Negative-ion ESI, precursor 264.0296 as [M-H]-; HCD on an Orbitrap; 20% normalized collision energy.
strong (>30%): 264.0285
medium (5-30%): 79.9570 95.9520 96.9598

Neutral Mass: 265.0369
Precursor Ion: C7H10N3O6S-
Fragments: 96.9598 HO4S-, 95.9520 O4S-, 79.9570 O3S-
Diagnostic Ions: 96.9598 = hydrogen sulfate, 79.9570 = SO3 radical anion
Formula: C7H11N3O6S
Rdbe: 4
Class: Carboxylic acids and derivatives / Amino acids, peptides, and analogues
Groups: amide; urea; piperidine
Smiles: NC(=O)C1CCC2CN1C(=O)N2OS(=O)(=O)O
Name: Avibactam
